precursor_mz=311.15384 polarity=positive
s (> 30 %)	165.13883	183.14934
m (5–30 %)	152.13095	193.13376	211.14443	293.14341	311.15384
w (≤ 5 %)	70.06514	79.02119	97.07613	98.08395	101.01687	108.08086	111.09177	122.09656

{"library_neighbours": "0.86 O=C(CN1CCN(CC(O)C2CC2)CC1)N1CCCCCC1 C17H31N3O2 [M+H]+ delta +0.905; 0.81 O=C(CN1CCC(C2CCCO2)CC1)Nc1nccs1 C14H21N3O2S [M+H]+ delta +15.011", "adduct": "[M+H]+", "formula": "C14H22N4O2S", "smiles": "O=C(CN1CCN(CC(O)C2CC2)CC1)Nc1nccs1", "instrument": "Orbitrap ID-X", "collision_energy": "NCE 30"}
